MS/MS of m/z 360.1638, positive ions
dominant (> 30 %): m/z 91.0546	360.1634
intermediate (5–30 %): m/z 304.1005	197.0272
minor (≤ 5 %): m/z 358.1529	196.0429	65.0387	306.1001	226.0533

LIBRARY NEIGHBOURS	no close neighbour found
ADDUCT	[M+H]+
FORMULA	C20H25NO3S
DIAGNOSTIC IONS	91.0546 = benzyl/tropylium
SMILES	c1c(C(=O)N(Cc2ccccc2)C(C)CC)ccc(C)c1S(C)(=O)=O
INSTRUMENT	Bruker timsTOF Pro 2
COLLISION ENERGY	20/40/60 eV combined
CCS	186.9
